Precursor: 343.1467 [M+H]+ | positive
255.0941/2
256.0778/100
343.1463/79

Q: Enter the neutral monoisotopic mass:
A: 342.1380
Q: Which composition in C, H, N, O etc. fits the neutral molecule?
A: C19H19FN2O3
Q: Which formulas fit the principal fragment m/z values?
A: 256.0778 C15H11FNO2+
Q: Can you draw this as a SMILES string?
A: Cc1ccc(C(=O)NC2CCOC2)cc1NC(=O)c1ccccc1F
Q: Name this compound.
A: 3-(2-fluorobenzamido)-4-methyl-N-[(3R)-oxolan-3-yl]benzamide
Q: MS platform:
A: Bruker timsTOF Pro 2
Q: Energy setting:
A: 20 eV
